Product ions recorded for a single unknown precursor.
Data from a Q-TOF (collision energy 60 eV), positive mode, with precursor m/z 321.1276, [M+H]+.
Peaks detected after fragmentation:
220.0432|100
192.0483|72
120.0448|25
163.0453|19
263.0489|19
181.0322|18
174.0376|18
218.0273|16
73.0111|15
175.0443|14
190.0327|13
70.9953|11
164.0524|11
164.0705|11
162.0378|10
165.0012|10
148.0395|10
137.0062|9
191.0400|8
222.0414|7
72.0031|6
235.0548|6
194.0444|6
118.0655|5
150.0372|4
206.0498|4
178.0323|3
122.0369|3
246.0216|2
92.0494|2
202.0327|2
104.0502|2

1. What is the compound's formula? C16H20N2O3S
2. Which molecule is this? 2-(3,4-dimethoxyphenyl)-4-methyl-N-(propan-2-yl)-1,3-thiazole-5-carboxamide
3. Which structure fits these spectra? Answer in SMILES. COc1ccc(-c2nc(C)c(C(=O)NC(C)C)s2)cc1OC
